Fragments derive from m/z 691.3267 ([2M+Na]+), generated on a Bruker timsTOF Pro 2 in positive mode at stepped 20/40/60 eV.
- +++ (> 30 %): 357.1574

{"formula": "C21H22N2O2", "precursor_ion": "C42H44N4NaO4+"}
